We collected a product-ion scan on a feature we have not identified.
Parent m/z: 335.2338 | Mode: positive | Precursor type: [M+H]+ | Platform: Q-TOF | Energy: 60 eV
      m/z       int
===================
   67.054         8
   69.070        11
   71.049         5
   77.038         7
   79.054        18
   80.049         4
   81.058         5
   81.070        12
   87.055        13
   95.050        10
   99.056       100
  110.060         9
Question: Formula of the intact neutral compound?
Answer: C19H30N2O3
Question: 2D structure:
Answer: CC(C)(C)c1ccccc1OCCNC(=O)N1CC(C(C)(C)O)C1
